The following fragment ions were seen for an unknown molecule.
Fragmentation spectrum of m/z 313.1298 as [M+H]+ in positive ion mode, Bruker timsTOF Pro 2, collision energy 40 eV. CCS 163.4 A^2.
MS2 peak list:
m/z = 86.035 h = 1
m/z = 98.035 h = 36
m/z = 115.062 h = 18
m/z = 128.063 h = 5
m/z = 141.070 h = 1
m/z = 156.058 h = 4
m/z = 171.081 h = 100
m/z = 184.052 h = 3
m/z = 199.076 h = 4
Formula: C16H16N4O3
Groups: amide, methoxy, benzene ring
Smiles: COc1ccc2cccc(CC(=O)NCc3n[nH]c(=O)[nH]3)c2c1
